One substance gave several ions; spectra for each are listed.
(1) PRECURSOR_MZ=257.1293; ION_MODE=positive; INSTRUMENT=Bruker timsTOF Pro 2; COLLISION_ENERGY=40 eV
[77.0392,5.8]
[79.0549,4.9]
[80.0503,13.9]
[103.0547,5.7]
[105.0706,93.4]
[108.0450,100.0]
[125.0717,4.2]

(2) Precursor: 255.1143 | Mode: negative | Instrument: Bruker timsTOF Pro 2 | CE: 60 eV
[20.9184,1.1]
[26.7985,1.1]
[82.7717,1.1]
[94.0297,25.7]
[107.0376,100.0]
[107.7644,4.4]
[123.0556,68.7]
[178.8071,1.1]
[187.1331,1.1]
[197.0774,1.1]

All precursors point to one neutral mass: 256.1220 from 257.1293 as [M+H]+; 256.1216 from 255.1143 as [M-H]-.
Formula	C15H16N2O2
Fragments	from the [M+H]+ precursor, 108.0450 C6H6NO+, 105.0706 C8H9+, 103.0547 C8H7+, 80.0503 C5H6N+, 77.0392 C6H5+
Smiles	Cc1cccc(CC(=O)NCc2ncccc2O)c1
